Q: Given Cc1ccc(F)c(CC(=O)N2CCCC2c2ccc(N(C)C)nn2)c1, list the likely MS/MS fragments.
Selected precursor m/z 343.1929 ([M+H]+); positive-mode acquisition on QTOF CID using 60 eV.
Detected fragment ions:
Large, above 30% of base peak: [106.0654, 118.0528 [C7H6N2+], 118.0658, 131.0615, 132.0685 [C8H8N2+], 132.0813 [C9H10N+], 133.0783, 146.0717 [C8H8N3+], 160.0877, 161.0950, 176.1194]
Medium, 5-30%: [91.0545 [C7H7+]]
CCS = 182.6
